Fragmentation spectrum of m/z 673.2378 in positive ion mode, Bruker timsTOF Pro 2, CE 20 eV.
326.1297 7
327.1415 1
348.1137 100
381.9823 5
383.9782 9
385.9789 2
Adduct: [2M+Na]+
Formula: C15H17F2N3O3
Precursor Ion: C30H34F4N6NaO6+
